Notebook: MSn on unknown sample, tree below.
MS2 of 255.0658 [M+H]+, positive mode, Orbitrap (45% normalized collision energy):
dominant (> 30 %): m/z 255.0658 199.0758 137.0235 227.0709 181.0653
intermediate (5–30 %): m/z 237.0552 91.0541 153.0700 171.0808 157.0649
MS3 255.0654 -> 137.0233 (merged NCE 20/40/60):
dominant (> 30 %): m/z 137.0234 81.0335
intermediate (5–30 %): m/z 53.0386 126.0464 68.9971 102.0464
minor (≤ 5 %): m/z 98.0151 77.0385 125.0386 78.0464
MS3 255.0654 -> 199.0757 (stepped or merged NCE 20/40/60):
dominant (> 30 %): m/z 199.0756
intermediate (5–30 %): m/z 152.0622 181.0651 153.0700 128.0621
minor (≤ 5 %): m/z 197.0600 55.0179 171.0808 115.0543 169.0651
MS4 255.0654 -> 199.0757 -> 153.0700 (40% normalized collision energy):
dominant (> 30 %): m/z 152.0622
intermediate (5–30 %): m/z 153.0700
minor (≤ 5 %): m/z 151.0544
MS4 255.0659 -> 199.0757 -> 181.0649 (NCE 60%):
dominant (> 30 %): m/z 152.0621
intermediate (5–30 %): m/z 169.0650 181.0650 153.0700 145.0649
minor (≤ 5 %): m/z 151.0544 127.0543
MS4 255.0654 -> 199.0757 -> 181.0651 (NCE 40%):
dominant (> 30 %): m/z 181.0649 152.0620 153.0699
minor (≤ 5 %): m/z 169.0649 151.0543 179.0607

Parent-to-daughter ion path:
C15H11O4+ -(C2O2)-> C13H11O2+ -(CH2O2)-> C12H9+
C15H11O4+ -(C2O2)-> C13H11O2+ -(H2O)-> C13H9O+
C15H11O4+ -(C2O2)-> C13H11O2+ -(H2O)-> C13H9O+
Molecular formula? C15H10O4. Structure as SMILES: O=c1c(-c2ccc(O)cc2)coc2cc(O)ccc12. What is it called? daidzein.
